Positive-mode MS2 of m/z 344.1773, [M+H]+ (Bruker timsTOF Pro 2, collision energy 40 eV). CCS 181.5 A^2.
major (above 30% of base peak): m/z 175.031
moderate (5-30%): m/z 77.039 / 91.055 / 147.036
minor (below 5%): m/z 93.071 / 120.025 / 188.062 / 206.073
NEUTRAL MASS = 343.1696
PRECURSOR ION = C19H23FN3O2+
FRAGMENTS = 175.031 C9H4FN2O+, 147.036 C8H4FN2+
FORMULA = C19H22FN3O2
RDBE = 10
GROUPS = amide; benzene ring; aryl fluoride
SMILES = CCOC1CC(N(C)C(=O)c2cc3nccnc3cc2F)C12CCC2
